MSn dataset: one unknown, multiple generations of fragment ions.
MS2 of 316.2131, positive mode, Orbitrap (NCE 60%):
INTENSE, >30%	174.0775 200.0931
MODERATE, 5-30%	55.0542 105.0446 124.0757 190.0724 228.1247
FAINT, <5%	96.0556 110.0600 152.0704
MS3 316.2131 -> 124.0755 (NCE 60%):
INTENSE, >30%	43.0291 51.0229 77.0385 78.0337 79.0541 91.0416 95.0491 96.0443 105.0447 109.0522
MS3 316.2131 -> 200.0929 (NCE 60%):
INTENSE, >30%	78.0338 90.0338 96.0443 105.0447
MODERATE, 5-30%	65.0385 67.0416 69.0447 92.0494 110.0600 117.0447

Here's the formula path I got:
C17H26N5O+ -(C7H16O)-> C10H10N5+
1. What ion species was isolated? [M+H]+
2. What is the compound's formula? C17H25N5O
3. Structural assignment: COC1CCN(c2nnc(-c3ccccn3)n2CC(C)C)CC1
